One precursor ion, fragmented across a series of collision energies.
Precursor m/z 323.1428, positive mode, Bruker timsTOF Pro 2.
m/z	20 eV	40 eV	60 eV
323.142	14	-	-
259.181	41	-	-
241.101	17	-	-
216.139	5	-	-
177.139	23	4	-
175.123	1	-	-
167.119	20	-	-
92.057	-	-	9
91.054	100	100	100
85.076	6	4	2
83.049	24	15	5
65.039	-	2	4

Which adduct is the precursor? [M+H]+
Major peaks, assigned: 241.101 C11H17N2O2S+; 167.119 C9H15N2O+; 91.054 C7H7+; 83.049 C5H7O+
Which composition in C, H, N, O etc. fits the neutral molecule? C16H22N2O3S
Annotation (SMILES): CC1CC1C(=O)N1CCN(S(=O)(=O)Cc2ccccc2)CC1
